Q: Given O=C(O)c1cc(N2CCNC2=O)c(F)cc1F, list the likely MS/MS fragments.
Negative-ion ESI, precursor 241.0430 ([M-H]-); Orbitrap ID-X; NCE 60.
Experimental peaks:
41.9984 285 CNO-
65.0032 25
73.0083 44
87.0114 148
88.0192 23
114.0349 58
157.0406 320 C9H5N2O-
177.0468 999 C9H6FN2O-
